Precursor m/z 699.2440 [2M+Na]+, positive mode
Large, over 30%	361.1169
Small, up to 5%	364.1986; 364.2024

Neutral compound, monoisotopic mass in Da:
338.1267
Molecular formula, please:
C19H18N2O4
State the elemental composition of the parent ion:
C38H36N4NaO8+
Which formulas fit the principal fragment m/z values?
361.1169 C19H18N2NaO4+
MS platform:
Bruker timsTOF Pro 2
Collision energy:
20 eV
Collision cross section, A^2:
267.6
